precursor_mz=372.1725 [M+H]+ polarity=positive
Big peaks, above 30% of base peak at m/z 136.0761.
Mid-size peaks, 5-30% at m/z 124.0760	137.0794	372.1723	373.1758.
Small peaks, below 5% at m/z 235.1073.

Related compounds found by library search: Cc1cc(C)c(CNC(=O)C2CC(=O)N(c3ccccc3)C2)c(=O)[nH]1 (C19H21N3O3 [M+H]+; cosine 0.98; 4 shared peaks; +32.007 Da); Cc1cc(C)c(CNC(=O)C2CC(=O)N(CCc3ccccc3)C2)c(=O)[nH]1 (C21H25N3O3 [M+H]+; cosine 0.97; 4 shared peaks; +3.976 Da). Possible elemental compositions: C13H28ClFN5O2P (-0.3 ppm), C20H22FN3O3 (+1.9 ppm), C10H20F3N9O3 (+3.0 ppm); 71 CHNOPSFCl formulas within 10 ppm. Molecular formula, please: C20H22FN3O3. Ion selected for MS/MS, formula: C20H23FN3O3+. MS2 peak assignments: 235.1073 C12H15N2O3+, 136.0761 C8H10NO+, 124.0760 C7H10NO+. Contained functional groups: amide; lactam; benzene ring; pyridine; aryl fluoride. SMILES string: c1(F)cc(N2CC(C(=O)NCc3c(C)cc(C)[nH]c3=O)CC2=O)ccc1C. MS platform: Bruker timsTOF Pro 2. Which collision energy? 20 eV. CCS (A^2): 181.0.
